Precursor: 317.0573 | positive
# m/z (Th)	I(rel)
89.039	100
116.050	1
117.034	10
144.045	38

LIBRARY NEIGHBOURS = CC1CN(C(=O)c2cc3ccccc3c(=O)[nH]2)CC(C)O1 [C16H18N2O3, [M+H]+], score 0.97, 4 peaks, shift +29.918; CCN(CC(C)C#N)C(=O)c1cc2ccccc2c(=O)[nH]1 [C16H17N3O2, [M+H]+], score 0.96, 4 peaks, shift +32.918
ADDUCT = [M+H]+
NEUTRAL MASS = 316.0493
FORMULA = C13H11F3N2O2S
SMILES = O=C(NCCSC(F)(F)F)c1cc2ccccc2c(=O)[nH]1
INSTRUMENT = Bruker timsTOF Pro 2
COLLISION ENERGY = 60 eV
CCS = 166.9
